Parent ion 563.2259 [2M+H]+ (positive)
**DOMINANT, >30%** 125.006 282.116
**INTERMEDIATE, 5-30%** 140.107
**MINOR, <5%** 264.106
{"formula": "C14H19NO3S", "fragments": "282.116 C14H20NO3S+, 140.107 C8H14NO+, 125.006 C6H5OS+", "smiles": "Cc1cscc1C(=O)N1CCCCC1CCC(=O)O", "instrument": "Bruker timsTOF Pro 2", "collision_energy": "40 eV", "ccs": "211.2"}
